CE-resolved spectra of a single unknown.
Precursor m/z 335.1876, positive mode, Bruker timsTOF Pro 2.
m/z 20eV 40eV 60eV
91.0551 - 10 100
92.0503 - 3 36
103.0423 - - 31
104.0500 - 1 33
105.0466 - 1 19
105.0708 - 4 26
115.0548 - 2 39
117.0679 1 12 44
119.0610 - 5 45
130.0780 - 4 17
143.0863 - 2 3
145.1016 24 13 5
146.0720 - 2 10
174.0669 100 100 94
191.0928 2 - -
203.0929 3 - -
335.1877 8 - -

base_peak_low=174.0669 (C9H8N3O+); base_peak_high=91.0551 (C7H7+)
1. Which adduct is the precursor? [M+H]+
2. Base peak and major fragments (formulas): 174.0669 C9H8N3O+; 146.0720 C8H8N3+; 145.1016 C11H13+; 130.0780 C10H10+; 115.0548 C9H7+; 105.0708 C8H9+; 92.0503 C6H6N+; 91.0551 C7H7+
3. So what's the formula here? C20H22N4O
4. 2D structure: Cn1ncc(C(=O)NCC2(Cc3ccccc3)CC2)c1-n1cccc1
5. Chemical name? N-[(1-benzylcyclopropyl)methyl]-1-methyl-5-(1H-pyrrol-1-yl)-1H-pyrazole-4-carboxamide
